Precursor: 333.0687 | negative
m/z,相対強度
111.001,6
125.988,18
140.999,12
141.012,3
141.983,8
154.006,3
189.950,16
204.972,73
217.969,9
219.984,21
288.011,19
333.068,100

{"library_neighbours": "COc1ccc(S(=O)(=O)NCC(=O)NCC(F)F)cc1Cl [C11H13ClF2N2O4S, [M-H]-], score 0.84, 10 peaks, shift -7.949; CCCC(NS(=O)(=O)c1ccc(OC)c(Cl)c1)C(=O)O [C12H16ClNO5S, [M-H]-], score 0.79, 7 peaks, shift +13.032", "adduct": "[M-H]-", "neutral_mass": "334.0754", "formula": "C13H19ClN2O4S", "fragments": "288.011 C11H11ClNO4S-, 219.984 C7H7ClNO3S-, 217.969 C7H5ClNO3S-, 111.001 C6H4Cl-", "name": "4-(3-chloro-4-methoxybenzenesulfonamido)-N,N-dimethylbutanamide", "smiles": "COc1ccc(S(=O)(=O)NCCCC(=O)N(C)C)cc1Cl", "instrument": "Bruker timsTOF Pro 2", "collision_energy": "20/40/60 eV combined", "ccs": "178.7"}
